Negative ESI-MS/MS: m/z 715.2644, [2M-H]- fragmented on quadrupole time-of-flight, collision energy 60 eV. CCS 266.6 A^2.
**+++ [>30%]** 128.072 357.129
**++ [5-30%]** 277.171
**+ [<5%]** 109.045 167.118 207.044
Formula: C16H23FN2O4S
Smiles: CCC(Cc1ccc(F)cc1)NS(=O)(=O)N1CCC(C(=O)O)CC1
